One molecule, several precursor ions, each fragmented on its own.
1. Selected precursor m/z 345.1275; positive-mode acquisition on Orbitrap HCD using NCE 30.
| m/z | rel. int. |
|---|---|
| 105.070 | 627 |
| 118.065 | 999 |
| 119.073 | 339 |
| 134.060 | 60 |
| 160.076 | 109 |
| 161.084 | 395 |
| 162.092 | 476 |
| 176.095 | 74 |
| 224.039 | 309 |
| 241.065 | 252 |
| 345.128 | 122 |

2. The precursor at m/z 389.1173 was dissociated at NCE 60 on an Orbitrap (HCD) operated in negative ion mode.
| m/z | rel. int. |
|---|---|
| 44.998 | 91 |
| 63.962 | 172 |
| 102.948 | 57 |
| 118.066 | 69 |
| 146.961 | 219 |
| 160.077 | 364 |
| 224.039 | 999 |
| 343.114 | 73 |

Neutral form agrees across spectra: 344.1202 from 345.1275 as [M+H]+, 344.1191 from 389.1173 as [M+HCOO]-.
- Based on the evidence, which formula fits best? C18H20N2O3S
- Determine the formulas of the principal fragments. from the [M+HCOO]- precursor, 224.039 C10H10NO3S-; 160.077 C10H10NO-; 118.066 C8H8N-; 63.962 O2S-
- Inferred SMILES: CC(=O)N1CCc2cc(S(=O)(=O)NC(C)c3ccccc3)ccc21
- Compound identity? 1-acetyl-N-(1-phenylethyl)-5-indolinesulfonamide
